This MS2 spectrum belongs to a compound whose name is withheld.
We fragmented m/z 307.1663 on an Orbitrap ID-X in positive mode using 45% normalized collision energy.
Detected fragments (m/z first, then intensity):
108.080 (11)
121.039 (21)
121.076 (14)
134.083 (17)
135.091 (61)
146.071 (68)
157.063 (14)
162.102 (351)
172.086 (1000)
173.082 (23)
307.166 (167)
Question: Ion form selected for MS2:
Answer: [M+H]+
Question: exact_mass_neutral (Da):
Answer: 306.1593
Question: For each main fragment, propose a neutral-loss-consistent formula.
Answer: 172.086 C10H10N3+, 162.102 C9H12N3+, 146.071 C8H8N3+, 135.091 C8H11N2+
Question: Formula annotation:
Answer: C17H18N6
Question: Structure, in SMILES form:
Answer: N#Cc1ccnc(N2CCN(c3cc(C4CC4)ncn3)CC2)c1
